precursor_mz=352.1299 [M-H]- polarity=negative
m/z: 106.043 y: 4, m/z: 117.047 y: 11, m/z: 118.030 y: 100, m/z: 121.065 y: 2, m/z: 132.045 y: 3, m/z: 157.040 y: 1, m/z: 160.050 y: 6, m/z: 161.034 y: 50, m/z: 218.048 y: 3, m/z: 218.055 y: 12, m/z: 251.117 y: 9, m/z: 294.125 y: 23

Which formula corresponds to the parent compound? C19H19N3O4
Assign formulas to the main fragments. 294.125 C17H16N3O2-, 161.034 C8H5N2O2-, 118.030 C7H4NO-
2D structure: COc1ccc(CCNC(=O)COc2ccc(-c3nnco3)cc2)cc1
What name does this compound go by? N-[2-(4-methoxyphenyl)ethyl]-2-[4-(1,3,4-oxadiazol-2-yl)phenoxy]acetamide
Instrument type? Bruker timsTOF Pro 2
CE: 20/40/60 eV combined
Collision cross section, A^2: 185.1
